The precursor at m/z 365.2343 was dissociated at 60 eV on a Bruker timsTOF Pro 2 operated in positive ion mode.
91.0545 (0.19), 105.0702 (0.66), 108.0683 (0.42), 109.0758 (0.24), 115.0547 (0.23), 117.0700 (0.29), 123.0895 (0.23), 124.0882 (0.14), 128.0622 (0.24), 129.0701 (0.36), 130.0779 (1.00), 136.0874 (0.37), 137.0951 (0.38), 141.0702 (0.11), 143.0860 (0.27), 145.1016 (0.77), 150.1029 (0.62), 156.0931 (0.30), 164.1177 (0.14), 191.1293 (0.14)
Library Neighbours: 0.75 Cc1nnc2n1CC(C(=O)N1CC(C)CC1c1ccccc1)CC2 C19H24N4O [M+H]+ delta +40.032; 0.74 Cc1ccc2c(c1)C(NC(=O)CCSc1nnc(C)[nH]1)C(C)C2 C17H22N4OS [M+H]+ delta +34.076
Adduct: [M+H]+
Formula: C22H28N4O
Precursor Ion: C22H29N4O+
Name: 4-{4-[1-(3,5-dimethylphenyl)cyclopropanecarbonyl]piperazin-1-yl}-2,6-dimethylpyrimidine
Smiles: Cc1cc(C)cc(C2(C(=O)N3CCN(c4cc(C)nc(C)n4)CC3)CC2)c1
